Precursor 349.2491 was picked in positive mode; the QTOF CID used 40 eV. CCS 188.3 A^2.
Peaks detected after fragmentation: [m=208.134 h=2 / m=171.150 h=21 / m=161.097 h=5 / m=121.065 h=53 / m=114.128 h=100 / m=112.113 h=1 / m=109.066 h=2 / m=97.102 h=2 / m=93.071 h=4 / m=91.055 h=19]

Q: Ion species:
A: [M+H]+
Q: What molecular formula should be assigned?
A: C20H32N2O3
Q: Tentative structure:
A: COc1ccccc1CC(C)(CO)NCC(=O)N1C(C)CCCC1C
Q: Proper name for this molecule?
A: 1-(2,6-dimethylpiperidin-1-yl)-2-{[1-hydroxy-3-(2-methoxyphenyl)-2-methylpropan-2-yl]amino}ethan-1-one
